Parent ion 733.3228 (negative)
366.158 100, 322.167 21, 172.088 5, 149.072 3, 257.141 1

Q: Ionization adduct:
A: [2M-H]-
Q: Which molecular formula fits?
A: C19H21N5O3
Q: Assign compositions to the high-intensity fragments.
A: 366.158 C19H20N5O3-; 322.167 C18H20N5O-; 172.088 C10H10N3-; 149.072 C8H9N2O-
Q: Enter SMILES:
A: Cc1nn(C)c(C)c1CC(=O)Nc1cccc(-n2ncc(C(=O)O)c2C)c1
Q: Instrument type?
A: Bruker timsTOF Pro 2
Q: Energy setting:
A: 40 eV
Q: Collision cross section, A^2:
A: 277.3
